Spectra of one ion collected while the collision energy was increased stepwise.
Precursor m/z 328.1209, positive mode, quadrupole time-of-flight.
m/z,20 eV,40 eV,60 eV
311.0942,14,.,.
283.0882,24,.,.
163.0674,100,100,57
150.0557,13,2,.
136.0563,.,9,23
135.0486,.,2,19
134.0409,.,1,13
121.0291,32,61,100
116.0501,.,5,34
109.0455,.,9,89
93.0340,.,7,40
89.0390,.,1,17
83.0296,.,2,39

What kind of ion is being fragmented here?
[M+H]+
Assign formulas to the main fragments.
311.0942 C16H12FN4O2+; 150.0557 C8H8NO2+; 121.0291 C7H5O2+; 109.0455 C7H6F+; 93.0340 C6H5O+; 89.0390 C7H5+
Assigned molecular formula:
C16H14FN5O2
What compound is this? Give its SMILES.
Cc1ccc(F)c(-n2nnnc2COc2ccccc2C(N)=O)c1
